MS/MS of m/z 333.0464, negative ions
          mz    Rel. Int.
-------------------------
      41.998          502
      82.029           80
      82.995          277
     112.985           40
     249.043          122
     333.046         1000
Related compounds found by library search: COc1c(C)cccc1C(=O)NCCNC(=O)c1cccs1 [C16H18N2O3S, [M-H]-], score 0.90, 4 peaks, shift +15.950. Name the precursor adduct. [M-H]-. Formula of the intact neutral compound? C16H15ClN2O2S. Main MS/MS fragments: 249.043 C12H10ClN2O2-; 82.995 C4H3S-; 82.029 C4H4NO-; 41.998 CNO-. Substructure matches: amide, lactam, benzene ring, thiophene, aryl chloride. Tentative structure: O=C(NCC1CC(=O)N(c2ccc(Cl)cc2)C1)c1cccs1. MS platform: Orbitrap ID-X. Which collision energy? NCE 20.
